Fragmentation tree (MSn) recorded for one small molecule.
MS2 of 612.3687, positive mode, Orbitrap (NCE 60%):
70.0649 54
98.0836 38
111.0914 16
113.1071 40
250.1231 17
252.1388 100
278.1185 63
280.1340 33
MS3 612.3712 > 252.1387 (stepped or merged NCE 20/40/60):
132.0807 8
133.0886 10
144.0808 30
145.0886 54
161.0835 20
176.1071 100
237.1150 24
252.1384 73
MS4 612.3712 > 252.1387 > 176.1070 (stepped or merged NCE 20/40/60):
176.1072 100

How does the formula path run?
C37H47FN5O2+ -(C20H29FN4O)-> C17H18NO+ -(C6H4)-> C11H14NO+
adduct	[M+H]+
formula	C37H46FN5O2
smiles	Cc1c(C)n(CCCN2CCN(C)CC2)c2ccc(Oc3cccc(C(=O)N4CCN(CCc5ccc(F)cc5)CC4)c3)cc12
